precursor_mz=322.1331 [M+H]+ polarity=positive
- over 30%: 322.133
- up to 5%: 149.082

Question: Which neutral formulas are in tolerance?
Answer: C14H19N5O2S (-0.4 ppm), C22H15N3 (-2.4 ppm), C9H22F3N5S2 (-3.3 ppm), C8H22Cl2FN7O (+3.5 ppm), C13H23NO6S (+3.8 ppm); 23 CHNOPSFCl formulas within 5 ppm
Question: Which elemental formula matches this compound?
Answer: C14H19N5O2S
Question: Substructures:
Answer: sulfonamide, piperazine, pyrimidine
Question: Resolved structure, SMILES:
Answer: Cn1ccc2c(N3CCN(S(=O)(=O)C4CC4)CC3)ncnc21
Question: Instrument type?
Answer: Orbitrap ID-X
Question: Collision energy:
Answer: NCE 20%
